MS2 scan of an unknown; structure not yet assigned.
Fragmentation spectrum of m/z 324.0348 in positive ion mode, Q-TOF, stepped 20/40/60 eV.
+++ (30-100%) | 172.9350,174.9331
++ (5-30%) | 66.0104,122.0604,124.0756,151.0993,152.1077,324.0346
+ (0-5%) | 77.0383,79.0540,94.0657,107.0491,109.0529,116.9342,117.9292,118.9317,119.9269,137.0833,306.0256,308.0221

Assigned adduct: [M+H]+. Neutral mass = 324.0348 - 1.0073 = 323.0275 Da.
Elemental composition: C13H14BrN3O2, +1.8 ppm, RDBE 8.
Main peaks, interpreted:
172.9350 C4H2BrN2O+, loss of C9H13NO
152.1077 C9H14NO+, loss of C4HBrN2O
151.0993 C9H13NO+, loss of C4H2BrN2O
124.0756 C7H10NO+, loss of C6H5BrN2O
122.0604 C7H8NO+, loss of C6H7BrN2O
107.0491 C7H7O+, loss of C6H8BrN3O
Fragment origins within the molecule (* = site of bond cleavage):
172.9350 *C(=O)c1[nH]ncc1Br
152.1077 *Nc1ccc(OCC)c(C)c1
151.0993 *Nc1ccc(OCC)c(C)c1
124.0756 *Nc1ccc(O*)c(C)c1
Everything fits 4-bromo-N-(4-ethoxy-3-methylphenyl)-1H-pyrazole-5-carboxamide, C13H14BrN3O2, SMILES CCOc1ccc(NC(=O)c2[nH]ncc2Br)cc1C.
